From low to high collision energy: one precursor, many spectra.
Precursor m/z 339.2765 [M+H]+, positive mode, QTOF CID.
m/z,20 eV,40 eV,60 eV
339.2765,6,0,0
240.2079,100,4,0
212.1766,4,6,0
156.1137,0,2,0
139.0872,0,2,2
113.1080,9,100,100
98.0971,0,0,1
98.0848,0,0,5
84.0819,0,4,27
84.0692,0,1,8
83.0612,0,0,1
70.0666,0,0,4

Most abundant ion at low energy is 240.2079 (C13H26N3O+); at high energy it is 113.1080 (C6H13N2+).
Q: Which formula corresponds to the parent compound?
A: C18H34N4O2
Q: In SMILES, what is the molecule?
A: CC(C(=O)N1CCCCCC1)N1CCN(C(=O)NC(C)(C)C)CC1
